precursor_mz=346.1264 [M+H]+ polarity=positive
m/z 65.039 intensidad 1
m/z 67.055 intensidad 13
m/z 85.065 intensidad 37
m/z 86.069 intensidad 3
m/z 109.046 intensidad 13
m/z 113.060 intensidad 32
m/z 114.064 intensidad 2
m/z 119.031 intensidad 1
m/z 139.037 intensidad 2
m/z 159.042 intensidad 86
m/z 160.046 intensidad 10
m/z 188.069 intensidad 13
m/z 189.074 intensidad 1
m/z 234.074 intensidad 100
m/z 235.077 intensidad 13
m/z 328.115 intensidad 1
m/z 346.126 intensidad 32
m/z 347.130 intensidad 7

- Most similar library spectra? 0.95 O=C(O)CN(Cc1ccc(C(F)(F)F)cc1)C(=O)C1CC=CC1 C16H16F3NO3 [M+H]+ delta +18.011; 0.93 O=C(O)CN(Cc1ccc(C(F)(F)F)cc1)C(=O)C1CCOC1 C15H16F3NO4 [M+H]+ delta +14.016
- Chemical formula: C16H18F3NO4
- Peak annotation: 234.074 C10H11F3NO2+, 159.042 C8H6F3+, 85.065 C5H9O+
- Moieties: carboxylic acid; amide; benzene ring; trifluoromethyl
- Structure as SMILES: O=C(O)CN(Cc1ccc(C(F)(F)F)cc1)C(=O)C1CCCOC1
- MS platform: Bruker timsTOF Pro 2
- Which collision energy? 20/40/60 eV combined
- CCS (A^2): 175.8
